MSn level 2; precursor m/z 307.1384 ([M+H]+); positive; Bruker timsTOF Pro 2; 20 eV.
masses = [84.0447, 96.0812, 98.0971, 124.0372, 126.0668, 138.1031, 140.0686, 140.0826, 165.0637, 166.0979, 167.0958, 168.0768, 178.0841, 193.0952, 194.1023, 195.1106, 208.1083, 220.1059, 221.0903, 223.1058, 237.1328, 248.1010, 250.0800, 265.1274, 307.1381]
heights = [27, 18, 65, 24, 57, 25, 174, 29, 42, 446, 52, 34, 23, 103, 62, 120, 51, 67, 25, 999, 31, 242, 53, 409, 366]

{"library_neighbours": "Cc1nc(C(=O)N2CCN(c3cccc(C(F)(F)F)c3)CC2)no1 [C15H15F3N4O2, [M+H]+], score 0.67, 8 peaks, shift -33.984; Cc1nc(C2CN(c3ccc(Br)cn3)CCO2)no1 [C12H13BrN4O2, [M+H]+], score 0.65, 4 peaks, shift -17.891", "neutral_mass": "306.1304", "candidate_formulas": "C12H17F3N4O2 (+2.5 ppm), C15H16F2N4O (+6.2 ppm), C15H24F2S2 (+7.8 ppm), C11H19FN4O5 (-9.2 ppm); 31 CHNOPSFCl formulas within 10 ppm", "formula": "C12H17F3N4O2", "fragments": "265.1274 C10H16F3N4O+; 223.1058 C9H14F3N2O+; 195.1106 C8H14F3N2+; 166.0979 C8H12N3O+; 140.0686 C5H9F3N+", "smiles": "c1(C)nc(C(=O)N2CC(C)N(CC(F)(F)F)C(C)C2)no1"}
